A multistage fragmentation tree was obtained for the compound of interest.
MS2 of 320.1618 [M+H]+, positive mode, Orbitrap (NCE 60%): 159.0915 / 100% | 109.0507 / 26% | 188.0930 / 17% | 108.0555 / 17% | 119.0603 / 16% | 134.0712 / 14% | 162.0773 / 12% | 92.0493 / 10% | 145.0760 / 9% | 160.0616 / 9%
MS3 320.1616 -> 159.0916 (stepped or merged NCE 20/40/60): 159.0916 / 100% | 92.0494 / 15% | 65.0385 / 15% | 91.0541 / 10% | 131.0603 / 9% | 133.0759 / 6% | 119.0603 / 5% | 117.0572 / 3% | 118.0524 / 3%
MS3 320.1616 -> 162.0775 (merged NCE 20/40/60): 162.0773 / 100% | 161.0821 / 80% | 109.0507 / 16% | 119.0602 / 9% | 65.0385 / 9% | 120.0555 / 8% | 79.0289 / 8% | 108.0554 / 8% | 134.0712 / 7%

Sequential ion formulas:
C17H18N7+ -(C7H7N5)-> C10H11N2+
C17H18N7+ -(C10H10N2)-> C7H8N5+
Q: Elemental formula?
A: C17H17N7
Q: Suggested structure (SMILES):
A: n1cnc2nc(C)cc(N3CC(n4c(C)nc5ccccc54)C3)n12
